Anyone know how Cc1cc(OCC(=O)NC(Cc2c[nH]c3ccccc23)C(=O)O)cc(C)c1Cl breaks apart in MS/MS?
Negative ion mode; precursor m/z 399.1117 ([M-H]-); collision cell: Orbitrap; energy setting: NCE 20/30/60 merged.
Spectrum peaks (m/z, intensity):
41.9980:6[CNO-] 72.0084:5[C2H2NO2-] 114.0187:56[C4H4NO3-] 116.0497:13[C8H6N-] 142.0651:4[C10H8N-] 154.0417:7[C8H9ClN-] 155.0257:100 203.0811:12[C11H11N2O2-] 212.0468:15[C10H11ClNO2-] 243.0757:36[C13H11N2O3-] 270.0519:10[C12H13ClNO4-] 399.1095:32[C21H20ClN2O4-]
